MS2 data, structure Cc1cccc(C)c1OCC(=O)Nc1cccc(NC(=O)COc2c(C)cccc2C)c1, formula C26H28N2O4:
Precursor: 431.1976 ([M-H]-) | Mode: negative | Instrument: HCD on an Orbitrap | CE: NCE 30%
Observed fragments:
# s, > 30 %
373.190 [C24H25N2O2-]; 121.065 [C8H9O-]
# m, 5–30 %
315.185; 270.112; 251.117 [C16H15N2O-]; 187.050 [C10H7N2O2-]; 148.039 [C8H6NO2-]
# w, ≤ 5 %
309.123 [C18H17N2O3-]; 212.107 [C14H14NO-]; 211.123 [C14H15N2-]; 147.055; 146.047 [C8H6N2O-]
